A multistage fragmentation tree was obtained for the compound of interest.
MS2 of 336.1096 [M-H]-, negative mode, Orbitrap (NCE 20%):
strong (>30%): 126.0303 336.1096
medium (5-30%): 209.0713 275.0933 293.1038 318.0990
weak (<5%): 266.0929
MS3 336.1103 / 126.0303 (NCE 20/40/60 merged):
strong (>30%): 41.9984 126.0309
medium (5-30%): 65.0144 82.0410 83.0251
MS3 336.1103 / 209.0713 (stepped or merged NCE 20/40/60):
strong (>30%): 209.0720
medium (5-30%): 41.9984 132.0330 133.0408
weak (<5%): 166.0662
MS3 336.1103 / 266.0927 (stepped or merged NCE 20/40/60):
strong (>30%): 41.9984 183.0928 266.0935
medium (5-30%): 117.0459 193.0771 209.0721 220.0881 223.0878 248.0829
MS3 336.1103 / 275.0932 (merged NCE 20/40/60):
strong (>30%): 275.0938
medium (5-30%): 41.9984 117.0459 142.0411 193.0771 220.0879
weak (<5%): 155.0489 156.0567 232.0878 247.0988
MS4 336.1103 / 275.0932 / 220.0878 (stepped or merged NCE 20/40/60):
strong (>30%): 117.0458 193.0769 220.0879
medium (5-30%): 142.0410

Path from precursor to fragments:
C17H14N5O3-, minus C13H10N2O gives C4H4N3O2-
C17H14N5O3-, minus C4H5N3O2 gives C13H9N2O-
C17H14N5O3-, minus CH3NO2 gives C16H11N4O-, minus C2HNO gives C14H10N3-
FORMULA	C17H15N5O3
SMILES	Nc1c(C(=O)Nc2ccccc2Nc2ccccc2)[nH]c(=O)[nH]c1=O
